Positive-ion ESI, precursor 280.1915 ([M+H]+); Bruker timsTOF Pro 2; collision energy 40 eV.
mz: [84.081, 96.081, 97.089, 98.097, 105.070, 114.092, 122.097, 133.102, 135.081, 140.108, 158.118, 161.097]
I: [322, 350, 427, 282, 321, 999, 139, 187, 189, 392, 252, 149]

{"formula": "C16H25NO3", "groups": "alcohol, tertiary amine, benzene ring, piperidine", "smiles": "c1(C)cc(C)cc(OCC(O)CN2CCCC(O)C2)c1"}
